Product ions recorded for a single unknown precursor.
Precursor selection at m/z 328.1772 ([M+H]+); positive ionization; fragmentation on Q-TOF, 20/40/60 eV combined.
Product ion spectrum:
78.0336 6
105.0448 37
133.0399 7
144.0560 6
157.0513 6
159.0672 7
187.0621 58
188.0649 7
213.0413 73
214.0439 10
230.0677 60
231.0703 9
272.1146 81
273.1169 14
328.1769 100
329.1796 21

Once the [M+H]+ adduct is accounted for, M = 328.1772 - 1.0073 = 327.1699 Da.
There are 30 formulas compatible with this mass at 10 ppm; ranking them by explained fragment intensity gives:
C17H21N5O2 +1.2 ppm, 85%
C13H26FNO7 +1.8 ppm, 69%
C9H23ClFN9O +0.3 ppm, 68%
C17H21N5O2 (+1.2 ppm, RDBE 10) gives the best fit to the product ions.
Explained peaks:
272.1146 C13H14N5O2+, loss of butene (C4H8)
230.0677 C10H8N5O2+, loss of C7H14
213.0413 C10H5N4O2+, loss of C7H17N
187.0621 C9H7N4O+, loss of C8H15NO
159.0672 C8H7N4+, loss of C9H15NO2
Structural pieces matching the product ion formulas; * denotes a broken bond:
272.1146 *n1c(-c2ccccn2)nc2c1c(=O)[nH]c(=O)n2CCC
230.0677 *n1c(-c2ccccn2)nc2c1c(=O)[nH]c(=O)n2*
Annotation: CCCCn1c(-c2ccccn2)nc2c1c(=O)[nH]c(=O)n2CCC, C17H21N5O2
